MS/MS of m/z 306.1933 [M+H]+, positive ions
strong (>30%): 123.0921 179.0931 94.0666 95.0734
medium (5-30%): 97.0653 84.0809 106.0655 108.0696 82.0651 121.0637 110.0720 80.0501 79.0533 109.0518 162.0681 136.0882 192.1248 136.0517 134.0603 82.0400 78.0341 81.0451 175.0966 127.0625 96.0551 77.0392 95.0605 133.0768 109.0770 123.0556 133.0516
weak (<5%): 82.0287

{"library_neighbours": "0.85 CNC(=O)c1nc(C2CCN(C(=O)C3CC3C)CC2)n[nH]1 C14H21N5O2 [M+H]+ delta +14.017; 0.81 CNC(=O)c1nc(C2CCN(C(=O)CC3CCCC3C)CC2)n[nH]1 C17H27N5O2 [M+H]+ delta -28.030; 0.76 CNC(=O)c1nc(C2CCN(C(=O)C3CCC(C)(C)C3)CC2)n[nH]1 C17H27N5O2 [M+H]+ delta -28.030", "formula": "C15H23N5O2", "diagnostic_ions": "84.0809 = tetrahydropyridinium (piperidine type)", "name": "3-{1-[(1S)-2,2-dimethylcyclopropanecarbonyl]piperidin-4-yl}-N-methyl-1H-1,2,4-triazole-5-carboxamide", "smiles": "CNC(=O)c1nc(C2CCN(C(=O)C3CC3(C)C)CC2)n[nH]1", "instrument": "Bruker timsTOF Pro 2", "collision_energy": "60 eV", "ccs": "178.6"}
